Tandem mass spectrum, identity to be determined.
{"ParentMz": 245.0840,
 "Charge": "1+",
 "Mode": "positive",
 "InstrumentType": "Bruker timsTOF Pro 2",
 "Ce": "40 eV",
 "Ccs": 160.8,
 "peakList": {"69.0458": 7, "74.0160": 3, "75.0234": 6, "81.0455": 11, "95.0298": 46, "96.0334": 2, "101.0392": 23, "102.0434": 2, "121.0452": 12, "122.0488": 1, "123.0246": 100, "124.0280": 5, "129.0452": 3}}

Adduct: [M+H]+
Precursor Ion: C12H10FN4O+
Fragments: 95.0298 C6H4F+; 75.0234 C6H3+; 69.0458 C3H5N2+
Formula: C12H9FN4O
Groups: benzene ring, imidazole, aryl fluoride
Name: 2-(3-fluorophenyl)-5-[(1H-imidazol-1-yl)methyl]-1,3,4-oxadiazole
Smiles: c1cn(Cc2nnc(-c3cccc(F)c3)o2)cn1
